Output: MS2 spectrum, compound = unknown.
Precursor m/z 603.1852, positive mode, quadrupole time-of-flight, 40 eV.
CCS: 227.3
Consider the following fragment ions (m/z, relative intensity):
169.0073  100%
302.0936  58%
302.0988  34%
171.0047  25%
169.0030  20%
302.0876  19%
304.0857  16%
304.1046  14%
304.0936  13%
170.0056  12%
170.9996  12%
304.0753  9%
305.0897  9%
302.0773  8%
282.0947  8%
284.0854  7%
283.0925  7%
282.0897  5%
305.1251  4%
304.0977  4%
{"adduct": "[2M+H]+", "formula": "C14H17ClFNO3", "smiles": "COc1cccc(Cl)c1C(=O)N1CCCC(F)(CO)C1", "name": "[1-(2-chloro-6-methoxybenzoyl)-3-fluoropiperidin-3-yl]methanol"}
